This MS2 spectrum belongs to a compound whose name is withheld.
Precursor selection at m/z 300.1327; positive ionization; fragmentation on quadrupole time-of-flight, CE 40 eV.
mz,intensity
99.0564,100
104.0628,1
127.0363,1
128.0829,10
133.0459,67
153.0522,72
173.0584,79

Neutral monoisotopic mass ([M+H]+): 300.1327 - 1.0073 = 299.1254 Da
formula_candidates=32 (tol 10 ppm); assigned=C14H16F3N3O; error=+2.9 ppm; rdbe=7
Fragments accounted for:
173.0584 C9H8F3+, loss of C5H9N3O
128.0829 C5H10N3O+, loss of C9H7F3
99.0564 C4H7N2O+, loss of C10H10F3N
Substructures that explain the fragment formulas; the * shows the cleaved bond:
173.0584 *C(C)c1ccc(C(F)(F)F)cc1
128.0829 *NCc1nnc(CC)o1
99.0564 *c1nnc(CC)o1
Solution: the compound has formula C14H16F3N3O and SMILES c1(C(F)(F)F)ccc(C(C)NCc2nnc(CC)o2)cc1.
